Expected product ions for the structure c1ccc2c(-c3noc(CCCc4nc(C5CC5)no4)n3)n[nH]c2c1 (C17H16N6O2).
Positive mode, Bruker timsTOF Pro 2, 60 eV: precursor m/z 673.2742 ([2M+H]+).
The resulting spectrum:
over 30%: 159.0661 [C8H7N4+] / 83.0606 [C4H7N2+]
5 to 30%: 151.0866 [C8H11N2O+] / 96.0441 [C5H6NO+] / 179.0808 / 137.0702 [C7H9N2O+] / 125.0733 / 213.0756 [C11H9N4O+] / 108.0818 / 109.0396 [C5H5N2O+] / 337.1420 [C17H17N6O2+]
up to 5%: 84.0451 / 151.0504 / 97.0764 [C5H9N2+]
Ion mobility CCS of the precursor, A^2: 245.6
